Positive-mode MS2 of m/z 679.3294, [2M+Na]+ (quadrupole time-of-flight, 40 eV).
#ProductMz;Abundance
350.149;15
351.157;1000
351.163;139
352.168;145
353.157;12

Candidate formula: C18H21FN4O. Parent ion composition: C36H42F2N8NaO2+.
